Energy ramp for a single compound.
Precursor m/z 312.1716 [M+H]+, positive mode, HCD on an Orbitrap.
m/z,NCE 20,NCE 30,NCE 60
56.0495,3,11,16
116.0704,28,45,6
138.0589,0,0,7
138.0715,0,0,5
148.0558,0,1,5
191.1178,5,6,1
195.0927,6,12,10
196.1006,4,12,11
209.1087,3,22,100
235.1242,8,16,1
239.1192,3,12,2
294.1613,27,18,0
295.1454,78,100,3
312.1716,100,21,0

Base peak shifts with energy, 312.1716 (C15H23FN3O3+) first, then 209.1087 (C11H14FN2O+) at the top of the ramp.
fragments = 295.1454 C15H20FN2O3+, 294.1613 C15H21FN3O2+, 239.1192 C12H16FN2O2+, 235.1242 C13H16FN2O+, 209.1087 C11H14FN2O+, 196.1006 C10H13FN2O+, 195.0927 C10H12FN2O+, 116.0704 C5H10NO2+
formula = C15H22FN3O3
smiles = CC(=O)N(CC(O)CN)c1ccc(N2CCOCC2)c(F)c1
name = BL6BV7F8EG
